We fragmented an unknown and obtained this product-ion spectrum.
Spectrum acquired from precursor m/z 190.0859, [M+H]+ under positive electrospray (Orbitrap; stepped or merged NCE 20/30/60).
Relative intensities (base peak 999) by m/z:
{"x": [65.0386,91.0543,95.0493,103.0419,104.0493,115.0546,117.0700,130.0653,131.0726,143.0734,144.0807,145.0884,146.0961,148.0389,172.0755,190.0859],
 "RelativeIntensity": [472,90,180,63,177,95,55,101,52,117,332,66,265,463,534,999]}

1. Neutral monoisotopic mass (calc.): 189.0790
2. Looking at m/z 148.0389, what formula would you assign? C8H6NO2+
3. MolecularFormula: C11H11NO2
4. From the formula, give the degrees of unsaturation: 7
5. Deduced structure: O=C(O)c1ccc(N2CC=CC2)cc1
